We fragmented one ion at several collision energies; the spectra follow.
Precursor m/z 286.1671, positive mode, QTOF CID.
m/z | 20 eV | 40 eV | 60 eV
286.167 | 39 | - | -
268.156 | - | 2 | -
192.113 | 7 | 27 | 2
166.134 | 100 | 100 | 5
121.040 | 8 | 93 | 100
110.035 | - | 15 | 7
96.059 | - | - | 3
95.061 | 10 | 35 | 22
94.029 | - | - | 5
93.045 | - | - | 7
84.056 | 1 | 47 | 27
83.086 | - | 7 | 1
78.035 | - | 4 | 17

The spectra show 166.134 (C9H16N3+) as the strongest signal at low energy, with 121.040 (C6H5N2O+) taking its place at high energy.
{"adduct": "[M+H]+", "fragments": "192.113 C10H14N3O+; 166.134 C9H16N3+; 121.040 C6H5N2O+; 110.035 C4H4N3O+; 95.061 C5H7N2+; 84.056 C3H6N3+; 78.035 C5H4N+", "formula": "C15H19N5O", "smiles": "O=C(Nc1cccnc1)Nc1cc(C2CCCCC2)[nH]n1"}
